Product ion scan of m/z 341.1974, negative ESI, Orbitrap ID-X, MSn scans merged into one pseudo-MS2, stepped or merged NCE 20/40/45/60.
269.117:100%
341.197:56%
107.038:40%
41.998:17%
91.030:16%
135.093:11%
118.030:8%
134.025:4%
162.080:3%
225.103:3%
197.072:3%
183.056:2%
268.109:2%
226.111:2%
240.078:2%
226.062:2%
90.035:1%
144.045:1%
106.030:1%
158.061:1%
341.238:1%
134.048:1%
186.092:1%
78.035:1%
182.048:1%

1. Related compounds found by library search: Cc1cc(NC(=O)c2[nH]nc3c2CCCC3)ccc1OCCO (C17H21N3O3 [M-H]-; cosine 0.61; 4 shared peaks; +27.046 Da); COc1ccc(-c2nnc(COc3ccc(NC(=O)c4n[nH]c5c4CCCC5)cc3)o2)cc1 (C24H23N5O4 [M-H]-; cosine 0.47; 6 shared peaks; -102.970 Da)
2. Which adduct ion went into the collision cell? [M-H]-
3. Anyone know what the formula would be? C19H26N4O2
4. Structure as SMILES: CN(C)CCOc1ccc(NC(=O)c2n[nH]c3c2CCCCC3)cc1
